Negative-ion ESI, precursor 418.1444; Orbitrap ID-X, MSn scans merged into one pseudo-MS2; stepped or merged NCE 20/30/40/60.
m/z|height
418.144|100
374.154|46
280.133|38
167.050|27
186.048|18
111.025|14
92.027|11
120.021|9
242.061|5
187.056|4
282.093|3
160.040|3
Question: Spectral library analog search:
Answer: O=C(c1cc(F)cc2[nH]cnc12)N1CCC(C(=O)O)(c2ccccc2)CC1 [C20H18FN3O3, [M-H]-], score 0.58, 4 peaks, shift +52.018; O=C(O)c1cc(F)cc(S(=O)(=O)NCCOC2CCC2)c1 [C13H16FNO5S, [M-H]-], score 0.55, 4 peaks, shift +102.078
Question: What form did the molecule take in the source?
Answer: [M-H]-
Question: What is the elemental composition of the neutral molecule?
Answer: C25H22FNO4
Question: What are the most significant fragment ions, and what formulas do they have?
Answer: 374.154 C24H21FNO2-; 280.133 C18H18NO2-; 186.048 C12H7FO-; 167.050 C12H7O-; 111.025 C6H4FO-
Question: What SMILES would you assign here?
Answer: O=C(O)c1ccc(CN(CC2CC2)C(=O)c2ccc(Oc3ccccc3F)cc2)cc1
